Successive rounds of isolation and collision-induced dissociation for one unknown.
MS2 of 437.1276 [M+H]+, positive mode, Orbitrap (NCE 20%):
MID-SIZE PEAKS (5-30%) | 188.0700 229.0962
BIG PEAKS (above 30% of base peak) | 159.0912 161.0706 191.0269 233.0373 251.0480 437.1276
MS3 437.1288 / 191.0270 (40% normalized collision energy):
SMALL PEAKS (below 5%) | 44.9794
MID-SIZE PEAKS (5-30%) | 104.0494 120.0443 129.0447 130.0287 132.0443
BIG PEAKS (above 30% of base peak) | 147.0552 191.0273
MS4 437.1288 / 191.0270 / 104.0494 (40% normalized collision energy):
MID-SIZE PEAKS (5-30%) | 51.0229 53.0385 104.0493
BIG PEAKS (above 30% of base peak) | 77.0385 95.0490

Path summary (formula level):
C22H21N4O4S+, minus C13H14N2O3 gives C9H7N2OS+
formula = C22H20N4O4S
class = Carboxylic acids and derivatives
smiles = O=C(CCSc1nc(=O)c2ccccc2[nH]1)NC(Cc1c[nH]c2ccccc12)C(=O)O
